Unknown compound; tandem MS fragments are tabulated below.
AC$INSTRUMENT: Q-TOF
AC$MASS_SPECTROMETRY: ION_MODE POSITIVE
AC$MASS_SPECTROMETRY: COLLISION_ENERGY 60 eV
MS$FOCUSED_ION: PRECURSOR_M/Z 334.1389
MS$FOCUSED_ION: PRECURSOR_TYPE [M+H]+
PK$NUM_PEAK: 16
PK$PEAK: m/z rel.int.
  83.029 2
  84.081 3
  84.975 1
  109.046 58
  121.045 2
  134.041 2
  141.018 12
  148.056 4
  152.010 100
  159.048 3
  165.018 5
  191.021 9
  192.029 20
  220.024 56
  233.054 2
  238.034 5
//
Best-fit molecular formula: C17H20FN3OS
Proposed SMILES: CNC1CCN(C(=O)c2csc(Cc3ccccc3F)n2)CC1
